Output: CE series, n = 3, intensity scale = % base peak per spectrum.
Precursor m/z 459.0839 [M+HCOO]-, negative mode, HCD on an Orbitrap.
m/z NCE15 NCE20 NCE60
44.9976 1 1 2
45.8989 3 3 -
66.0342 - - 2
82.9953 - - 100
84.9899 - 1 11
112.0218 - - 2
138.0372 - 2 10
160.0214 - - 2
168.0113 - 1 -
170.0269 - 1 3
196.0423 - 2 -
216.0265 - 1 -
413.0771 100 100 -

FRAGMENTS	413.0771 C18H16F3N2O4S-
FORMULA	C18H17F3N2O4S
SMILES	O=C(NCc1ccc(OC(F)(F)F)cc1)C1COCC(=O)N1Cc1cccs1
